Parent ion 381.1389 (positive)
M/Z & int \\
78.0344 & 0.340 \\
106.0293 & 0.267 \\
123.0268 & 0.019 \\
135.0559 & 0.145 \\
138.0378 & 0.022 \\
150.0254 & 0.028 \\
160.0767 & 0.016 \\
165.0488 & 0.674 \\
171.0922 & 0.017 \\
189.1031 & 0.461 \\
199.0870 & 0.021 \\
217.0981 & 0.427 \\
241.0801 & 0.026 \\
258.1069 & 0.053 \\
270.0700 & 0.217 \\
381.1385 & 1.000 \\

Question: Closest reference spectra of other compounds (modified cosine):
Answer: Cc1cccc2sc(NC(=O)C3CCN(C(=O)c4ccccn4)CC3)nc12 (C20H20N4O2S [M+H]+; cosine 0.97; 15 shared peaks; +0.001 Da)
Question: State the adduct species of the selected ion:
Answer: [M+H]+
Question: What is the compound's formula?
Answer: C20H20N4O2S
Question: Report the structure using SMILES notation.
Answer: Cc1ccc2nc(NC(=O)C3CCN(C(=O)c4ccccn4)CC3)sc2c1
Question: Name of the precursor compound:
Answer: N-(6-methyl-1,3-benzothiazol-2-yl)-1-(pyridine-2-carbonyl)piperidine-4-carboxamide
Question: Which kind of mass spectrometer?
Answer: Bruker timsTOF Pro 2
Question: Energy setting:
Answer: 20/40/60 eV combined
Question: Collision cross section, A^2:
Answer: 185.7
